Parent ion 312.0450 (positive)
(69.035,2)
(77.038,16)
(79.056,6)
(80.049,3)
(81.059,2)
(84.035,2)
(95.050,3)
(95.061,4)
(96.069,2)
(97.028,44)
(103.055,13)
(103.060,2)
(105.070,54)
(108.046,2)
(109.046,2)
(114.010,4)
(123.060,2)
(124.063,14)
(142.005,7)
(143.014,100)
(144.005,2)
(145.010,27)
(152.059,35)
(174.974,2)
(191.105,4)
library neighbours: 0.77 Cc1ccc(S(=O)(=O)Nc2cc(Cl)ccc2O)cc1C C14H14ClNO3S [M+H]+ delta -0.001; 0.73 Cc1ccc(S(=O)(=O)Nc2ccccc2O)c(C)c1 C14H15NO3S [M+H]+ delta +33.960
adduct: [M+H]+
formula: C14H14ClNO3S
smiles: Cc1ccc(C)c(S(=O)(=O)Nc2cc(Cl)ccc2O)c1
instrument: Bruker timsTOF Pro 2
collision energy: 40 eV
ccs: 169.0
